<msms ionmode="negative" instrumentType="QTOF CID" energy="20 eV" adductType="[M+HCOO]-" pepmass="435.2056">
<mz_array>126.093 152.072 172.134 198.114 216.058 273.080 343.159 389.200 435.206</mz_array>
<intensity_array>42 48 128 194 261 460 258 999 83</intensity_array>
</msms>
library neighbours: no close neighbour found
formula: C20H27FN4O3
fragments: 389.200 C20H26FN4O3-; 343.159 C18H20FN4O2-; 273.080 C13H10FN4O2-; 216.058 C11H7FN3O-; 198.114 C10H16NO3-; 172.134 C9H18NO2-; 152.072 C8H10NO2-; 126.093 C7H12NO-
smiles: CCOC1CC(O)(CNC(=O)NCc2ccc(-n3ccnc3)c(F)c2)C1(C)C
name: 3-[(3-ethoxy-1-hydroxy-2,2-dimethylcyclobutyl)methyl]-1-{[3-fluoro-4-(1H-imidazol-1-yl)phenyl]methyl}urea
